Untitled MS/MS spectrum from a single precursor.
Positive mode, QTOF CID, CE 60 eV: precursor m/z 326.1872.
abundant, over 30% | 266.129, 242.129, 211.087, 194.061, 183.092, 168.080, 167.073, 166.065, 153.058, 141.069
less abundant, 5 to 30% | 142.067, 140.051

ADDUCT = [M+H]+
NEUTRAL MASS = 325.1790
PRECURSOR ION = C19H24N3O2+
FRAGMENTS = 183.092 C12H11N2+; 168.080 C12H10N+; 167.073 C12H9N+
FORMULA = C19H23N3O2
RDBE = 10
GROUPS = amide; benzene ring; pyridine
SMILES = CNC(=O)c1ccc(-c2ccc(NCC3CCCO3)nc2)cc1C
